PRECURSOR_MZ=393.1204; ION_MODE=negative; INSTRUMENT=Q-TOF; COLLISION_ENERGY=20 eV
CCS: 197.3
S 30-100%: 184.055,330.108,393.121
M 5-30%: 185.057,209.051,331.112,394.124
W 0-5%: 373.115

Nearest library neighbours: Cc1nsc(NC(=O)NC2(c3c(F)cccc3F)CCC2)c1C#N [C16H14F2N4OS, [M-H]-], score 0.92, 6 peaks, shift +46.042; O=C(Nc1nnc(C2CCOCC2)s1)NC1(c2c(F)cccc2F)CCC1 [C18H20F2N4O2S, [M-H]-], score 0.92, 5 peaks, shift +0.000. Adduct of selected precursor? [M-H]-. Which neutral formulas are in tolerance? C18H20F2N4O2S (+0.4 ppm), C10H21F3N6O5S (+7.7 ppm), C13H18ClF3N8O (+8.3 ppm), C12H27O12P (+9.3 ppm); 161 CHNOPSFCl formulas within 10 ppm. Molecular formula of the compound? C18H20F2N4O2S. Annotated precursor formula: C18H19F2N4O2S-. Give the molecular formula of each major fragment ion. 373.115 C18H18FN4O2S-, 330.108 C17H17FN3OS-, 184.055 C7H10N3OS-. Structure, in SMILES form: C1CC(c2nnc(NC(=O)NC3(c4ccc(F)cc4F)CCC3)s2)CCO1.
